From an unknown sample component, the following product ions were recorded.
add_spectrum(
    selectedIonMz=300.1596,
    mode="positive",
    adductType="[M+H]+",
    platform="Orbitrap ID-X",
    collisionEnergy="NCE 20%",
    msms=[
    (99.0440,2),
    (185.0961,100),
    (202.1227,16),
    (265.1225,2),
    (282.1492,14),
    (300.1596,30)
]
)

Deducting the [M+H]+ adduct from the precursor gives 300.1596 - 1.0073 = 299.1523 Da.
Neutral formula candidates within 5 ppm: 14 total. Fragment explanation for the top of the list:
C9H23FN5O3P +0.2 ppm, 100%
C18H21NO3 +0.6 ppm, 98%
C8H19F2N7O3 +1.9 ppm, 98%
C12H22N5O2P +4.1 ppm, 88%
Tied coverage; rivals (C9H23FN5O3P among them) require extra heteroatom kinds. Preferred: C18H21NO3, +0.6 ppm, RDBE 9.
Fragments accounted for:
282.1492 C18H20NO2+, loss of water (H2O)
202.1227 C13H16NO+, loss of C5H6O2
185.0961 C13H13O+, loss of C5H9NO2
Candidate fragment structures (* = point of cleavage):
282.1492 *C1CC(C(=O)NCCc2c(OC)ccc3ccccc23)C1
202.1227 *NCCc1c(OC)ccc2ccccc12
185.0961 *CCc1c(OC)ccc2ccccc12
Structure: COc1ccc2ccccc2c1CCNC(=O)C1CC(O)C1 (C18H21NO3).
